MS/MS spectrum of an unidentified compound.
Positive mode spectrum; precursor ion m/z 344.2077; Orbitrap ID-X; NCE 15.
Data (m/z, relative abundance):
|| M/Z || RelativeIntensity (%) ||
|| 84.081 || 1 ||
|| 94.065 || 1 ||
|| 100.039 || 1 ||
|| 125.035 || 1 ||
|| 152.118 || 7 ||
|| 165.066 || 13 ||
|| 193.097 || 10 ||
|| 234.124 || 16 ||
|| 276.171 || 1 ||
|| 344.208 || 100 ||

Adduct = [M+H]+
Formula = C18H25N5O2
Smiles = C1CCC(c2noc(CCC(=O)N3CCC(n4cccn4)CC3)n2)C1
